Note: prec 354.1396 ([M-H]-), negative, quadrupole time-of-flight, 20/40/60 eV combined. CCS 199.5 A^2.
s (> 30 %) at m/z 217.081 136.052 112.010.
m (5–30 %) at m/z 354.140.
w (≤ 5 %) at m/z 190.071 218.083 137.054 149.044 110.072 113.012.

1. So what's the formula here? C18H21N5OS
2. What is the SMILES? Cc1ccc(Cc2sc(NC(=O)Nc3c(C)n[nH]c3C)nc2C)cc1
3. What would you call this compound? 3-(3,5-dimethyl-1H-pyrazol-4-yl)-1-{4-methyl-5-[(4-methylphenyl)methyl]-1,3-thiazol-2-yl}urea
